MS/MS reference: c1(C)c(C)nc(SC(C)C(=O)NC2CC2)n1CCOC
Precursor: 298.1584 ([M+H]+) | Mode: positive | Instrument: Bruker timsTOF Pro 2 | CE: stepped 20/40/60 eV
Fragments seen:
127.033 <11>[C5H7N2S+]  128.041 <27>[C5H8N2S+]  153.049 <11>[C7H9N2S+]  155.065 <27>[C7H11N2S+]  185.075 <14>[C8H13N2OS+]  213.107 <14>[C10H17N2OS+]  241.102 <100>[C11H17N2O2S+]  298.159 <50>[C14H24N3O2S+]
